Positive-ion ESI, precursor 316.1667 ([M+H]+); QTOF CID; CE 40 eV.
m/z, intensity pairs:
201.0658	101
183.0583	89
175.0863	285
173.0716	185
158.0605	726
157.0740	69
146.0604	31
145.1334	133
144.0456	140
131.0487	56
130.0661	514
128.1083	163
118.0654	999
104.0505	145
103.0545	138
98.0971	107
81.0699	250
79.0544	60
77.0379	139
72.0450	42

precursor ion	C17H22N3O3+
fragments	175.0863 C10H11N2O+; 173.0716 C10H9N2O+; 158.0605 C10H8NO+; 130.0661 C9H8N+; 128.1083 C7H14NO+; 118.0654 C8H8N+; 104.0505 C7H6N+; 81.0699 C6H9+
diagnostic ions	77.0379 = phenyl
formula	C17H21N3O3
smiles	O=C(NCc1cc(-c2ccccc2)no1)NC1CCC(O)CC1
